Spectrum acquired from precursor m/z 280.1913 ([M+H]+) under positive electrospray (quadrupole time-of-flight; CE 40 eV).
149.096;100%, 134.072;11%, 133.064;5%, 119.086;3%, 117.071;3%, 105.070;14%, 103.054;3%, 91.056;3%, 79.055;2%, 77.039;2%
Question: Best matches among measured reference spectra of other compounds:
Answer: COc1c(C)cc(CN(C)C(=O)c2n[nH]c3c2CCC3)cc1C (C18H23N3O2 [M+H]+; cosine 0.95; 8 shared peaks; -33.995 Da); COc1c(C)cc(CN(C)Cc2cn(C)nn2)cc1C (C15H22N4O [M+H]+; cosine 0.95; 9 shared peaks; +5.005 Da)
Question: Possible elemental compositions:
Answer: C16H25NO3 (+2.1 ppm), C14H27F2NS (+2.9 ppm), C10H26N5O2P (+5.8 ppm), C9H22FN7O2 (+7.6 ppm), C13H29NO3S (-10.0 ppm); 9 CHNOPSFCl formulas within 10 ppm
Question: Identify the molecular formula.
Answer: C16H25NO3
Question: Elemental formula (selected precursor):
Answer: C16H26NO3+
Question: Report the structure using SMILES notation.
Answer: COc1c(C)cc(CNCC2(O)CCOCC2)cc1C
